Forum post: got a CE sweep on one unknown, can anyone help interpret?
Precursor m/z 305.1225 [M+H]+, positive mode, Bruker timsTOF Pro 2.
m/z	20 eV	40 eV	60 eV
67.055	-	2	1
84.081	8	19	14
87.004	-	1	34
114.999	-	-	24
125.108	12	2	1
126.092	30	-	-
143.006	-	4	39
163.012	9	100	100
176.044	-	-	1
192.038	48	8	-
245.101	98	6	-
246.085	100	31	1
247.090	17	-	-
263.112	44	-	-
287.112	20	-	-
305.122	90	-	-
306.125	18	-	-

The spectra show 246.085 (C10H11F3N3O+) as the strongest signal at low energy, with 163.012 (C5H2F3N2O+) taking its place at high energy.
fragments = 287.112 C12H14F3N4O+; 263.112 C10H14F3N4O+; 246.085 C10H11F3N3O+; 245.101 C10H12F3N4+; 192.038 C6H5F3N3O+; 163.012 C5H2F3N2O+; 143.006 C5HF2N2O+; 126.092 C7H12NO+
formula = C12H15F3N4O2
smiles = CC(=O)NCC1CCCN1C(=O)c1cc(C(F)(F)F)n[nH]1
name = N-({1-[3-(trifluoromethyl)-1H-pyrazole-5-carbonyl]pyrrolidin-2-yl}methyl)acetamide
